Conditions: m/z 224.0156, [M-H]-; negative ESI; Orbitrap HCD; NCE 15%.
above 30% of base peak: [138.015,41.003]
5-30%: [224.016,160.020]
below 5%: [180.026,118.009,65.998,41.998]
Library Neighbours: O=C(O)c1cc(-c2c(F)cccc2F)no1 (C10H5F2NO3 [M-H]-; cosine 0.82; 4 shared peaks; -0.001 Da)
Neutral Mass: 225.0237
Candidate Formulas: C7H12ClNO3S (+1.0 ppm), C13H4FNO2 (+1.2 ppm), C7H10Cl2FN3 (-3.1 ppm), C10H5F2NO3 (-3.9 ppm); 9 CHNOPSFCl formulas within 5 ppm
Formula: C10H5F2NO3
Precursor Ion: C10H4F2NO3-
Fragments: 160.020 C9H3FNO-
Smiles: O=C(O)c1cc(-c2cc(F)ccc2F)no1
Name: 3-(2,5-difluorophenyl)-1,2-oxazole-5-carboxylic acid
